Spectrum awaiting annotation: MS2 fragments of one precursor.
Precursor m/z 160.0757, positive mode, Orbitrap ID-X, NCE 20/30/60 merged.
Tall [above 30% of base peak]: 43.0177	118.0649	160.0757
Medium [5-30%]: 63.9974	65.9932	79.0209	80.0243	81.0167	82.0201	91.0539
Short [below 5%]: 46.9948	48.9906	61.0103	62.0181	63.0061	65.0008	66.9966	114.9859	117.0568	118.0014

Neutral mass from [M+H]+: 160.0757 - 1.0073 = 159.0684 Da.
Only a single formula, C10H9NO, lies within 5 ppm of the measured mass (+0.1 ppm, RDBE 7).
Candidate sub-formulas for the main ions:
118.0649 C8H8N+, loss of C2H2O
43.0177 C2H3O+, loss of C8H7N
Candidate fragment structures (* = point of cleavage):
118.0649 *c1c[nH]c2ccccc12
Pathway, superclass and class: Alkaloids > Tryptophan alkaloids > Simple indole alkaloids
Which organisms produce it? Strychnos cathayensis
Compound: 3-Acetylindole. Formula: C10H9NO. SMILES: CC(=O)c1c[nH]c2ccccc12.
